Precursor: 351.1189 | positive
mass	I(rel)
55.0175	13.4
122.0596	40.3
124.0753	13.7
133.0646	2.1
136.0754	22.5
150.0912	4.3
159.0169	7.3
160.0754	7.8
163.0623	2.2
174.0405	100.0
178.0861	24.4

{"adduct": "[M+H]+", "formula": "C17H22N2O2S2", "fragments": "178.0861 C10H12NO2+; 174.0405 C7H12NS2+; 122.0596 C7H8NO+", "smiles": "COc1ccc(NC(=O)CCSc2nc(C(C)(C)C)cs2)cc1", "instrument": "Orbitrap ID-X", "collision_energy": "60% (normalized)"}
